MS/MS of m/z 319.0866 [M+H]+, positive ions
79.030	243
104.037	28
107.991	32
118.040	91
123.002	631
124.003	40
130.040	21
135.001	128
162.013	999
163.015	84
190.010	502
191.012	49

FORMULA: C14H14N4O3S
FRAGMENTS: 162.013 C7H4N3S+, 135.001 C6H3N2S+, 123.002 C5H3N2S+, 79.030 C4H3N2+
GROUPS: carboxylic acid; amide; piperidine; thiazole; pyrimidine
SMILES: n1cccnc1-c1nc(C(=O)N2CCCC(C(=O)O)C2)cs1
INSTRUMENT: Bruker timsTOF Pro 2
COLLISION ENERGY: 60 eV
CCS: 167.7
